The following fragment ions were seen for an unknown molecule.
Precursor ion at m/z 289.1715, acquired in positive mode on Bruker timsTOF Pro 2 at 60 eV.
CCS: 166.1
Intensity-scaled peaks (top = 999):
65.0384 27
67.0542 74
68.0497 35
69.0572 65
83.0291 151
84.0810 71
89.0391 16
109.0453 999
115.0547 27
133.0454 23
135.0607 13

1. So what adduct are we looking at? [M+H-H2O]+
2. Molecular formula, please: C17H23FN2O2
3. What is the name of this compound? 3-(2-cyclopropyl-2-hydroxyethyl)-1-{[1-(4-fluorophenyl)cyclobutyl]methyl}urea
4. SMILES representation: N(CC(O)C1CC1)C(=O)NCC1(c2ccc(F)cc2)CCC1
